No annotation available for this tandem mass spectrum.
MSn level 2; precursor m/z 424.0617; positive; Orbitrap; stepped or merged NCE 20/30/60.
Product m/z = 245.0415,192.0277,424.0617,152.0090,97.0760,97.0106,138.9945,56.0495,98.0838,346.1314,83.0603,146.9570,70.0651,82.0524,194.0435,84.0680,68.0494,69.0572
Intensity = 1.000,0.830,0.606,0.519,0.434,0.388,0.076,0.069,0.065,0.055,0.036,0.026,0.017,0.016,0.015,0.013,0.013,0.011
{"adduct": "[M+H]+", "formula": "C18H18FN3O2S3", "smiles": "O=S(=O)(c1cccs1)N1CCN(Cc2nc(-c3ccc(F)cc3)cs2)CC1"}
